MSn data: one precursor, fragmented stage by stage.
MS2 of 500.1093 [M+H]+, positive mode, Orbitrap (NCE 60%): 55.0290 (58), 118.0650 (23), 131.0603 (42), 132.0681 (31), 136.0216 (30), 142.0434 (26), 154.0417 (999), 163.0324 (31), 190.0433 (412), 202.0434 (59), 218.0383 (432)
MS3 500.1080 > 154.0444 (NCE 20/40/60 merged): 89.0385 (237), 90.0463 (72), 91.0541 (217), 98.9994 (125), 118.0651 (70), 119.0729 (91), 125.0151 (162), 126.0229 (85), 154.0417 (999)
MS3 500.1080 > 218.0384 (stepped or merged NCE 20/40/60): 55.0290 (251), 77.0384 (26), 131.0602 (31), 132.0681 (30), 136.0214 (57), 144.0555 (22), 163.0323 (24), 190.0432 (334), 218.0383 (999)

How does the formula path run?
C22H23ClN7OS2+ -(C12H15ClN4S)-> C10H8N3OS+
Question: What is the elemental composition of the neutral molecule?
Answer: C22H22ClN7OS2
Question: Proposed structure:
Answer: CCc1nnc(NC(=O)CSc2nnc(CNc3ccc(C)c(Cl)c3)n2-c2ccccc2)s1
